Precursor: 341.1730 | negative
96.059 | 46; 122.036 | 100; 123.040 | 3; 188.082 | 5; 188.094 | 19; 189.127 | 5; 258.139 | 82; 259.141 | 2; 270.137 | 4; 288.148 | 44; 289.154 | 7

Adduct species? [M-H]-
Predicted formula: C17H22N6O2
Which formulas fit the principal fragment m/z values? 288.148 C14H18N5O2-, 270.137 C14H16N5O-, 188.082 C10H10N3O-, 122.036 C5H4N3O-, 96.059 C4H6N3-
Q: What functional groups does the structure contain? amide, nitrile, pyrazole
Structure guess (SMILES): Cc1cc(NC(=O)C2CCCOC2c2ccnn2C)nn1CCC#N
Instrument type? Bruker timsTOF Pro 2
Which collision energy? 40 eV
Collision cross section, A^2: 190.7
